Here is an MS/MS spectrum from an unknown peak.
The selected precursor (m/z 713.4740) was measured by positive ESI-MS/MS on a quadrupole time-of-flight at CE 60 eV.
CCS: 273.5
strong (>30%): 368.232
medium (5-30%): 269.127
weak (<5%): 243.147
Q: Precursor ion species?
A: [2M+Na]+
Q: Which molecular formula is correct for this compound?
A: C20H31N3O2
Q: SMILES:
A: CCc1ccc(C(C)NC(=O)CCNC(=O)NC2CCCCC2)cc1
